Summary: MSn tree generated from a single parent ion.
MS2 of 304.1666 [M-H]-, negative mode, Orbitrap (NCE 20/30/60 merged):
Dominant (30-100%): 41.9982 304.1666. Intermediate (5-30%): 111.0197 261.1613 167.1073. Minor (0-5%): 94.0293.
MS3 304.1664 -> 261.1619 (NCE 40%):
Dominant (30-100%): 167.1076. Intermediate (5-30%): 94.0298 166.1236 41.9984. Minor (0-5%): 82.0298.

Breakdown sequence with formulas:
C16H22N3O3- -(CHNO)-> C15H21N2O2-
Formula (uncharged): C16H23N3O3. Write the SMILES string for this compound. O=C(NCCn1ccc(=O)[nH]c1=O)C1CC1C1CCCCC1.
